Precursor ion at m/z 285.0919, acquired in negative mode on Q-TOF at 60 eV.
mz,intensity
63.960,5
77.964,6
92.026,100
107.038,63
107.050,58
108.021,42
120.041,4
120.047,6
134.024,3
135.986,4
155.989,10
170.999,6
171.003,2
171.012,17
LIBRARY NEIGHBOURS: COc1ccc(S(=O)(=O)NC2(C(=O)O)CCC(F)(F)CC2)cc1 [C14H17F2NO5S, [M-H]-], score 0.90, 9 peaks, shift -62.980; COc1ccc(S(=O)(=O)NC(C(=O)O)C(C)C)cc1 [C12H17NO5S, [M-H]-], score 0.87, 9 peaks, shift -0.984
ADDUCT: [M-H]-
FORMULA: C12H18N2O4S
SMILES: COc1ccc(S(=O)(=O)NC(C(N)=O)C(C)C)cc1
NAME: 2-(4-methoxybenzenesulfonamido)-3-methylbutanamide
